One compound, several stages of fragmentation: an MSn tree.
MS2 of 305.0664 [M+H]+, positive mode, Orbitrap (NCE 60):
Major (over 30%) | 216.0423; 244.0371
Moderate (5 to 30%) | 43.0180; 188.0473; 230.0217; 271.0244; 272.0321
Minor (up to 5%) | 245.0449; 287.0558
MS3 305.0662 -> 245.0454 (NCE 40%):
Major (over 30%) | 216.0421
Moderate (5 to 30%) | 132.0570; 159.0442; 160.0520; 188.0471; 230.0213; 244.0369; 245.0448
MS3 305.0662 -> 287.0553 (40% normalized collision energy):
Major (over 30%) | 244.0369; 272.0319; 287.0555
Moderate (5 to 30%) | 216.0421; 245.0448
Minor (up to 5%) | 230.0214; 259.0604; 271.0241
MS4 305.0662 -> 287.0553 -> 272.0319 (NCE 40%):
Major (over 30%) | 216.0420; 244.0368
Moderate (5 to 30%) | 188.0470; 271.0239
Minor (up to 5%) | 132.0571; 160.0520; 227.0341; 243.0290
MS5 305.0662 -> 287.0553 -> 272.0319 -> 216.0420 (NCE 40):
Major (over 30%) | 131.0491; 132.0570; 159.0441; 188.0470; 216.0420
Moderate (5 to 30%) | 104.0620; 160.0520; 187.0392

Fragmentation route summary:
C15H13O7+ -(C2H4O2)-> C13H9O5+
C15H13O7+ -(H2O)-> C15H11O6+ -(CH3)-> C14H8O6+ -(C2O2)-> C12H8O4+
Q: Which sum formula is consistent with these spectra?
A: C15H12O7
Q: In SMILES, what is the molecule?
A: COc1cc2oc3c(c(=O)c2c(C(=O)O)c1O)COC(C)=C3
